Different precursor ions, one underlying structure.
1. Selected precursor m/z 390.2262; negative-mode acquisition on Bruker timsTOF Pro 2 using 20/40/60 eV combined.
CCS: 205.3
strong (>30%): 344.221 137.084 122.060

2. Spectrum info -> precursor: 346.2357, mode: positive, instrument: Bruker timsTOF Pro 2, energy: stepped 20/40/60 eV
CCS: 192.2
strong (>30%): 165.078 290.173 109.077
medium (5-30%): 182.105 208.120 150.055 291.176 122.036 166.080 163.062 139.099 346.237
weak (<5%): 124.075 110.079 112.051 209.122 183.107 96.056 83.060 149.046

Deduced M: 345.2280 from 390.2262 as [M+HCOO]-; 345.2284 from 346.2357 as [M+H]+.
Formula: C17H27N7O
Fragments: from the [M+HCOO]- precursor, 344.221 C17H26N7O-; 137.084 C6H9N4-
Smiles: Cc1nn(C(C)(C)C)cc1C(C)NC(=O)Nc1cnc(N(C)C)nc1
Name: 3-[1-(1-tert-butyl-3-methyl-1H-pyrazol-4-yl)ethyl]-1-[2-(dimethylamino)pyrimidin-5-yl]urea
